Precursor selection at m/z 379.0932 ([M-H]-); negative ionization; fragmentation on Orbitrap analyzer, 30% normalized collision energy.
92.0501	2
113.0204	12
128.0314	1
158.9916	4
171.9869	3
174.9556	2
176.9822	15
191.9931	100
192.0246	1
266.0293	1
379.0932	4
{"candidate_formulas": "C18H18F2N2O3S (-0.4 ppm), C13H21F5N2OS2 (-2.8 ppm), C11H15F3N8O2S (+3.7 ppm), C13H21FN4O4S2 (+4.3 ppm); 81 CHNOPSFCl formulas within 5 ppm", "formula": "C18H18F2N2O3S", "fragments": "191.9931 C6H4F2NO2S-; 176.9822 C6H3F2O2S-; 113.0204 C6H3F2-", "smiles": "O=C(Nc1ccccc1)C1CCN(S(=O)(=O)c2cccc(F)c2F)CC1", "name": "1-(2,3-difluorobenzenesulfonyl)-N-phenylpiperidine-4-carboxamide"}
